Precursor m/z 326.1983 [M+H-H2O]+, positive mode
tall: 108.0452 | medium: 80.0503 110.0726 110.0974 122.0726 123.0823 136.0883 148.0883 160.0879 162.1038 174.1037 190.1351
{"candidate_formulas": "C12H31Cl2N7 (-0.6 ppm), C18H25N5O2 (+2.2 ppm), C14H31ClFN3O3 (-6.4 ppm), C12H30ClN5O4 (+8.6 ppm); 28 CHNOPSFCl formulas within 10 ppm", "formula": "C18H25N5O2", "smiles": "Cc1cc(N2CC(N3CC(C(=O)N(C)C)CC3=O)C2)nc(C2CC2)n1", "instrument": "Bruker timsTOF Pro 2", "collision_energy": "60 eV", "ccs": "178.5"}
